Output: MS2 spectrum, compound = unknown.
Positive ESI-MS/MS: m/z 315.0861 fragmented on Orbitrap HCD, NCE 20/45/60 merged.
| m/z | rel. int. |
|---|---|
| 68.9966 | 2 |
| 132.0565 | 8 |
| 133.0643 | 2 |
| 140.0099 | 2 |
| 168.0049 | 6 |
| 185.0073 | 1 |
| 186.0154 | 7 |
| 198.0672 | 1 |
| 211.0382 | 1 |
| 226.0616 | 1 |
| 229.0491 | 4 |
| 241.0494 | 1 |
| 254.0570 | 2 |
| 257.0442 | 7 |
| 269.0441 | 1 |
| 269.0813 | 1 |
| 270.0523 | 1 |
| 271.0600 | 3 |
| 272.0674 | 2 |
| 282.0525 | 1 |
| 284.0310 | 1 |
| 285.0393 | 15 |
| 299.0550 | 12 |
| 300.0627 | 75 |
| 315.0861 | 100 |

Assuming [M+H]+, subtracting the adduct gives 315.0861 - 1.0073 = 314.0788 Da for the neutral.
There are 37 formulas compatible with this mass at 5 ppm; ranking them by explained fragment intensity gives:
C15H16F2O3S 0.0 ppm, 100%
C17H14O6 -0.7 ppm, 100%
C8H16FN4O6P -1.0 ppm, 98%
C9H16ClFN4O5 -1.6 ppm, 97%
Candidate C17H14O6 preferred (-0.7 ppm, RDBE 11); candidates such as C15H16F2O3S achieve the same coverage only with more heteroatom kinds.
Fragment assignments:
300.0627 C16H12O6+, loss of a methyl radical (CH3)
299.0550 C16H11O6+, loss of CH4
285.0393 C15H9O6+, loss of C2H6
257.0442 C14H9O5+, loss of C3H6O
Interpreted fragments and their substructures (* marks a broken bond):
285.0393 *Oc1ccc(-c2coc3cc(O)c(O*)c(O)c3c2=O)cc1
So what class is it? Isoflavonoids
Record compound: Irisolidone [C17H14O6] c12c(O)c(OC)c(O)cc1occ(-c1ccc(OC)cc1)c2=O
